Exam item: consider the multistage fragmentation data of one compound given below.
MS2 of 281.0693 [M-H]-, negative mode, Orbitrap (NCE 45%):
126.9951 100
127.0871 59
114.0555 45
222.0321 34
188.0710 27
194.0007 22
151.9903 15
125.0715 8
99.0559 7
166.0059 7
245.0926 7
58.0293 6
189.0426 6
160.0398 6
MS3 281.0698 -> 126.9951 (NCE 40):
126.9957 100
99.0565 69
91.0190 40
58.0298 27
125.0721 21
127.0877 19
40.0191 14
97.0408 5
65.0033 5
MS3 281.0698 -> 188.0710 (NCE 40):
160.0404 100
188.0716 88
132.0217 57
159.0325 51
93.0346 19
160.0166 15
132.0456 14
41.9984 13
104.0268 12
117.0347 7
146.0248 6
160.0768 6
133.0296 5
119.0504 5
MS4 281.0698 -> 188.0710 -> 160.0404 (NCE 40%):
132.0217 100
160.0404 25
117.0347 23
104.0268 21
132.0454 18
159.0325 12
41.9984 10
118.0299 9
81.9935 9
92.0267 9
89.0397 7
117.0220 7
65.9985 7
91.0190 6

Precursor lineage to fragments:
C13H14ClN2O3- -(C7H10N2O2)-> C6H4ClO-
C13H14ClN2O3- -(C2H4ClNO)-> C11H10NO2- -(C2H4)-> C9H6NO2-
Question: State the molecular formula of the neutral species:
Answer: C13H15ClN2O3
Question: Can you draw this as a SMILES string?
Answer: CNC(=O)C1CCCN1C(=O)c1ccc(O)c(Cl)c1
